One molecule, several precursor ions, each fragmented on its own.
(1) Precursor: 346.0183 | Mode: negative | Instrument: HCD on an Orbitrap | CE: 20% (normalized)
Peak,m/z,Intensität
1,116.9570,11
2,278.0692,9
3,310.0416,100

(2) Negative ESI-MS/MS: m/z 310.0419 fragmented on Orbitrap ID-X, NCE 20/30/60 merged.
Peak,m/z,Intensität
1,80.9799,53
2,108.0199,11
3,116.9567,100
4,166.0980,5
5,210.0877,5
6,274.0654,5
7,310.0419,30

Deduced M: 311.0489 from 346.0183 as [M+Cl]-; 311.0492 from 310.0419 as [M-H]-.
Assigned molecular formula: C13H14ClN3O2S. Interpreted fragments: from the [M-H]- precursor, 274.0654 C13H12N3O2S-, 166.0980 C8H12N3O-, 116.9567 C4H2ClS-, 108.0199 C4H2N3O-, 80.9799 C4HS-. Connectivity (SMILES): O=C(Nc1cnn(CC2CCCO2)c1)c1ccc(Cl)s1. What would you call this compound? 5-chloro-N-{1-[(oxolan-2-yl)methyl]-1H-pyrazol-4-yl}thiophene-2-carboxamide.
